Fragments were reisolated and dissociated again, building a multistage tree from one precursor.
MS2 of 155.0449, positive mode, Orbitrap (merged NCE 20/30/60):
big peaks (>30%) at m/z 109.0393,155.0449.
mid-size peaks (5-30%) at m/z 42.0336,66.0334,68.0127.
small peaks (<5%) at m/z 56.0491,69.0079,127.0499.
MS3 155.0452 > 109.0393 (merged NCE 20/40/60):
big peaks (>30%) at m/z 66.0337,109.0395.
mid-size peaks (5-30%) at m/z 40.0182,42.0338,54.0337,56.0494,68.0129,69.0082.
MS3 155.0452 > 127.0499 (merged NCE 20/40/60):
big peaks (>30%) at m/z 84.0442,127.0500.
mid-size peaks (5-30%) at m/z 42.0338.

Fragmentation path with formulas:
C6H7N2O3+ -(CH2O2)-> C5H5N2O+
C6H7N2O3+ -(CO)-> C5H7N2O2+
Q: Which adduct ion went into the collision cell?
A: [M+H]+
Q: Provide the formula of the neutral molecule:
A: C6H6N2O3
Q: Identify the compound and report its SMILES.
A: Cc1cc(C(=O)O)nc(=O)[nH]1
